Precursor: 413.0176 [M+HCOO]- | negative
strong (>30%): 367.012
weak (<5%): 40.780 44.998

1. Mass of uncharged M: 368.0194
2. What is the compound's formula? C15H17BrN2O2S
3. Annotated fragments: 367.012 C15H16BrN2O2S-
4. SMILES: c1(C(=O)NCCC(CCO)c2cccs2)cncc(Br)c1
5. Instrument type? Orbitrap ID-X
6. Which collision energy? NCE 20
